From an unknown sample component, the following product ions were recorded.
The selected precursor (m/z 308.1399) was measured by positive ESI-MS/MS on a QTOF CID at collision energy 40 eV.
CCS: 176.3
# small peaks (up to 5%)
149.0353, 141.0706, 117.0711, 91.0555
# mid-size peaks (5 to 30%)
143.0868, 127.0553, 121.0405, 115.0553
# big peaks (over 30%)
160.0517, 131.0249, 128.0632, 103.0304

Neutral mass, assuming [M+H]+: 308.1399 - 1.0073 = 307.1326 Da.
formula_candidates=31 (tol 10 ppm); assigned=C18H17N3O2; error=+1.8 ppm; rdbe=12
Product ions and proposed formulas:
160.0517 C8H6N3O+, loss of C10H12O
143.0868 C11H11+, loss of C7H7N3O2
131.0249 C7H3N2O+, loss of C11H15NO
128.0632 C10H8+, loss of C8H10N3O2
103.0304 C6H3N2+, loss of C12H15NO2
Explained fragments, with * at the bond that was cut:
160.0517 *CNC(=O)c1ccc(C#N)cn1
131.0249 *C(=O)c1ccc(C#N)cn1
103.0304 *c1ccc(C#N)cn1
Best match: 5-cyano-N-{[(2R,3S)-2-phenyloxolan-3-yl]methyl}pyridine-2-carboxamide (C18H17N3O2), SMILES N#Cc1ccc(C(=O)NCC2CCOC2c2ccccc2)nc1
